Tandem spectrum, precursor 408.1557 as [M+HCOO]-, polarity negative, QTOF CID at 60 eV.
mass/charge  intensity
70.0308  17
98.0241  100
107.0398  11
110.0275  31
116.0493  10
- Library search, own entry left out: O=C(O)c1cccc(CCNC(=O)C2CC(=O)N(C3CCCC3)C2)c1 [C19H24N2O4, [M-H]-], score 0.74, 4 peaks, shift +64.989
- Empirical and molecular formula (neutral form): C21H21N3O3
- Major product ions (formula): 116.0493 C8H6N-; 98.0241 C4H4NO2-; 70.0308 C3H4NO-
- Rings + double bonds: 13
- Predicted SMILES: COc1ccccc1N1CC(C(=O)NCc2cc3ccccc3[nH]2)CC1=O
